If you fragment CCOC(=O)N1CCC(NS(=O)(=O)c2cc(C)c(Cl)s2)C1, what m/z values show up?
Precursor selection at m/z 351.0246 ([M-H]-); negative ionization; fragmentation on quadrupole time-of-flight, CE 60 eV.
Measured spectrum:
77.965 12 NO2S-;
80.980 18 C4HS-;
80.983 5;
82.029 5 C4H4NO-;
96.004 20 C5H4S-;
97.011 35 C5H5S-;
108.998 10;
109.000 7;
109.042 4;
130.973 100 C5H4ClS-;
133.041 5;
150.038 6
Collision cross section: 181.4
